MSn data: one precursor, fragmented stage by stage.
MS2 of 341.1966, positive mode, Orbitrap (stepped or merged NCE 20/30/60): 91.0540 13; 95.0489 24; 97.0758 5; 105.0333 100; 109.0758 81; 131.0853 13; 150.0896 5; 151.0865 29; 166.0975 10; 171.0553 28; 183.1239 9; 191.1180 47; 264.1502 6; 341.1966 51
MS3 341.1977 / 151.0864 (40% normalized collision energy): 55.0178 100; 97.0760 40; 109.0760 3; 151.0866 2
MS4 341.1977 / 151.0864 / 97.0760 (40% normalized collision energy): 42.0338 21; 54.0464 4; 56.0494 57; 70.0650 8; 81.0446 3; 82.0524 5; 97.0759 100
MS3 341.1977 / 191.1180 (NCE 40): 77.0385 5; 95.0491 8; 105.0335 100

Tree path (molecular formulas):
C19H25N4O2+, minus C11H14N2O gives C8H11N2O+, minus C3H2O gives C5H9N2+
C19H25N4O2+, minus C8H10N2O gives C11H15N2O+
ADDUCT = [M+H]+
FORMULA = C19H24N4O2
SMILES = c1nn(C)c(C)c1CCC(=O)N1CCN(C(=O)c2ccccc2)CC1
NAME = 1-(4-benzoylpiperazin-1-yl)-3-(1,5-dimethyl-1H-pyrazol-4-yl)propan-1-one
